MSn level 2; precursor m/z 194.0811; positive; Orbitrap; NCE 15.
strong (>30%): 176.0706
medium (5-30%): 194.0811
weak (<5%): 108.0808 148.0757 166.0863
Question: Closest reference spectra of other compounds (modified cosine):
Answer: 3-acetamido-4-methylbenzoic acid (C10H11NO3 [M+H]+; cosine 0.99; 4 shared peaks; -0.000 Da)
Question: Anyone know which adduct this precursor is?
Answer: [M+H]+
Question: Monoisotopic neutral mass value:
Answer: 193.0739
Question: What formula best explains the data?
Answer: C10H11NO3
Question: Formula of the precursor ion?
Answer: C10H12NO3+
Question: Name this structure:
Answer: 5-acetamido-2-methylbenzoic acid
Question: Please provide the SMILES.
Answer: C(C)(=O)Nc1ccc(C)c(C(=O)O)c1
